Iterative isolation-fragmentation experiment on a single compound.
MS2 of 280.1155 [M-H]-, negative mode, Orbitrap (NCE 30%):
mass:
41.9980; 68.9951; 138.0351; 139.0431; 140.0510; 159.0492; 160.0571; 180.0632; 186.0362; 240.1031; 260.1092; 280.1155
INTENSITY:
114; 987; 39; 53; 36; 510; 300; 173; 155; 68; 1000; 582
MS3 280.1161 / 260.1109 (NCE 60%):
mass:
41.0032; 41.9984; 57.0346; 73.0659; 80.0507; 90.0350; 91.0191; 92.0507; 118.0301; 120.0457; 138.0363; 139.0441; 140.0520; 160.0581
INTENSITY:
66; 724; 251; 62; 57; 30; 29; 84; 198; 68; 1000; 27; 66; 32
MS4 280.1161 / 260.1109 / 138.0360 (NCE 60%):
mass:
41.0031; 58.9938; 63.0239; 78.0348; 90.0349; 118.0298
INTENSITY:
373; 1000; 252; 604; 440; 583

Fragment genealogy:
C12H17F3NO3-, minus FH gives C12H16F2NO3-, minus C5H11FO2 gives C7H5FNO-
Elemental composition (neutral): C12H18F3NO3. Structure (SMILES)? C(=O)(OC(C)(C)C)N1CCC(C(=O)C(F)(F)F)CC1.
